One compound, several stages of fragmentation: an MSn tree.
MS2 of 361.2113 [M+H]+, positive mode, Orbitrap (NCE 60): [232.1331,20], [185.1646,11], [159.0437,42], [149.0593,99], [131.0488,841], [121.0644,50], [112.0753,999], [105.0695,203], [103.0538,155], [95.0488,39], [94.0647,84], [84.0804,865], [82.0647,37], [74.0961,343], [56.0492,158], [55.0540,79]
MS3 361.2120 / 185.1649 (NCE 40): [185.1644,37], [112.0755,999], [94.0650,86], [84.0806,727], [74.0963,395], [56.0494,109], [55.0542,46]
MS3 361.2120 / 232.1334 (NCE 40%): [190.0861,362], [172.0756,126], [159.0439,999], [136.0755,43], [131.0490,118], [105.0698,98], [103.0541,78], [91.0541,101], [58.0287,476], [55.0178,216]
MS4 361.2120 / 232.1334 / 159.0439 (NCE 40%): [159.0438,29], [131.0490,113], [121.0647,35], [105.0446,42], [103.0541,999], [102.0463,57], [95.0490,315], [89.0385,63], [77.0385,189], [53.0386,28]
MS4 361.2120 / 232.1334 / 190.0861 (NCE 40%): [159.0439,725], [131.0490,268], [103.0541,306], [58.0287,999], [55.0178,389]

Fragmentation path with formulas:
C20H29N2O4+, minus C10H8O3 gives C10H21N2O+
C20H29N2O4+, minus C6H11NO2 gives C14H18NO2+, minus C4H11N gives C10H7O2+
C20H29N2O4+, minus C6H11NO2 gives C14H18NO2+, minus C3H6 gives C11H12NO2+
1. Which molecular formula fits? C20H28N2O4
2. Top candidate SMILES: C1(C(=O)N(C)C(C)C)CCN(C(=O)CCc2ccc(C(=O)O)cc2)CC1
